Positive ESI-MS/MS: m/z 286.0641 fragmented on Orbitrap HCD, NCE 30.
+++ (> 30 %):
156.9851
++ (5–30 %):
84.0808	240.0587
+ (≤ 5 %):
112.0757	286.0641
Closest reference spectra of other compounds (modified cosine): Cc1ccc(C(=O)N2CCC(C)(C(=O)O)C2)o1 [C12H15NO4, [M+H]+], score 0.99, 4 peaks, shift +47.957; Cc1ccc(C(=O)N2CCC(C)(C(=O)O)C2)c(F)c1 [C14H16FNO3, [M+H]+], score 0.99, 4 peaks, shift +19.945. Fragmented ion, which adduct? [M+H]+. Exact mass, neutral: 285.0568. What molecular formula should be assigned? C13H13ClFNO3. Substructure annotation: carboxylic acid, amide, benzene ring, pyrrolidine, aryl fluoride, aryl chloride. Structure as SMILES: CC1(C(=O)O)CCN(C(=O)c2ccc(Cl)cc2F)C1. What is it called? 1-(4-chloro-2-fluorobenzoyl)-3-methylpyrrolidine-3-carboxylic acid.
